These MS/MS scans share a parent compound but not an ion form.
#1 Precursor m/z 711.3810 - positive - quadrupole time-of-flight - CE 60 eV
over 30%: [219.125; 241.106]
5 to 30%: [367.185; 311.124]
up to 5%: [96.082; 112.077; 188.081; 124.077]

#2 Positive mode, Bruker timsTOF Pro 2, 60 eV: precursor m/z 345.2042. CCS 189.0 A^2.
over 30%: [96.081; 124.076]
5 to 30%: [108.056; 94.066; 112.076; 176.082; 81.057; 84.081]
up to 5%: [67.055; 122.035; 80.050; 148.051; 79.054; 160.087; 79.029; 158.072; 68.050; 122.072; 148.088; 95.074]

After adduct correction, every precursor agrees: 344.1959 from 711.3810 as [2M+Na]+, 344.1969 from 345.2042 as [M+H]+.
formula	C17H24N6O2
fragments	from the [M+H]+ precursor, 124.076 C7H10NO+; 112.076 C6H10NO+; 108.056 C5H6N3+; 96.081 C6H10N+; 94.066 C6H8N+
smiles	c1(CN2CCC(C(=O)Nc3ncccn3)CC2)nc(C(C)(C)C)no1
